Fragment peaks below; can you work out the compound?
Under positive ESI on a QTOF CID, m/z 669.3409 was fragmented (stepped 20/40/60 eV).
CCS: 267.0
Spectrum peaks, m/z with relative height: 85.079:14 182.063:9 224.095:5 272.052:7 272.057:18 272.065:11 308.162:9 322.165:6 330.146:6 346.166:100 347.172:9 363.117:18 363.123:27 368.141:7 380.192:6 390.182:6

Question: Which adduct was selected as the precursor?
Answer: [2M+Na]+
Question: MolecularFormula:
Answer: C18H21N5O
Question: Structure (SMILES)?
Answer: CCn1cc(-c2n[nH]cc2C(=O)NCCc2cccc(C)c2)cn1
